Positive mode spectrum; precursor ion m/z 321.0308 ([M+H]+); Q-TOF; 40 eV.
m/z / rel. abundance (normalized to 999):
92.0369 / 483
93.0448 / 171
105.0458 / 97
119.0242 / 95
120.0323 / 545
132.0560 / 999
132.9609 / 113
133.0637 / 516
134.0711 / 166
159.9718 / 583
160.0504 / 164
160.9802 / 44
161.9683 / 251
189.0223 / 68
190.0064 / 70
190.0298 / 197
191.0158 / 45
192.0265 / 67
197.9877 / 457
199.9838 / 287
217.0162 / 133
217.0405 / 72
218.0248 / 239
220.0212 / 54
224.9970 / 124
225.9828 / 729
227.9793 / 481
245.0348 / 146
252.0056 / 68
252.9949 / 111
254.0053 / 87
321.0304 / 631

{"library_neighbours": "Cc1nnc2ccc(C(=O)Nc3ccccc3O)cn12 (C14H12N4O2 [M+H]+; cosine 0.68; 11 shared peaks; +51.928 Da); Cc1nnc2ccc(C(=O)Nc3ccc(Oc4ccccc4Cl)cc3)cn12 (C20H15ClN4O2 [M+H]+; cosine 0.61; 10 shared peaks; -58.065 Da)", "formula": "C14H10Cl2N4O", "fragments": "159.9718 C6H4Cl2N+, 134.0711 C7H8N3+, 132.0560 C7H6N3+", "smiles": "c1c(C(=O)Nc2ccc(Cl)c(Cl)c2)ccc2nnc(C)n12"}
